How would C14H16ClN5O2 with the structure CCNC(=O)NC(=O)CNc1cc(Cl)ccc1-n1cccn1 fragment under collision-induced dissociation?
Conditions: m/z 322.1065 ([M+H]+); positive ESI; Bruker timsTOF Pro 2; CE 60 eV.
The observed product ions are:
131.0611; 39
144.0685; 50
165.0217; 68
166.0290; 100
170.0716; 60
179.0373; 93
189.0218; 49
191.0379; 40
